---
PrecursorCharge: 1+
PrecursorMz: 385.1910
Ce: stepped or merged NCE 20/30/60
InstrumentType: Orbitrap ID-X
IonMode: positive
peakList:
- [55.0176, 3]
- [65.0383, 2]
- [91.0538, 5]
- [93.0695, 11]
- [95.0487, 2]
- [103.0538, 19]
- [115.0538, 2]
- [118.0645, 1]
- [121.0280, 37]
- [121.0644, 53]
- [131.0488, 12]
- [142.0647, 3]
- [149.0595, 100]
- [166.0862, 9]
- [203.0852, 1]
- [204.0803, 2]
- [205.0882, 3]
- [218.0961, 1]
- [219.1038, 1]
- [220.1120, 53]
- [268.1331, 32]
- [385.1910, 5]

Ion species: [M+H]+
What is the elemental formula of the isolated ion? C25H25N2O2+
Seeing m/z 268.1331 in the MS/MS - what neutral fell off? C8H7N
Diagnostic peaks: 91.0538 = benzyl/tropylium
What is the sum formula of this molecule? C25H24N2O2
How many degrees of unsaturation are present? 15
Structural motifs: amide, benzene ring, indole
Best-matching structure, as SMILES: CCOc1ccccc1C(=O)NCC(c1ccccc1)c1c[nH]c2ccccc12
Assigned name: 2-ethoxy-N-[2-(1H-indol-3-yl)-2-phenylethyl]benzamide
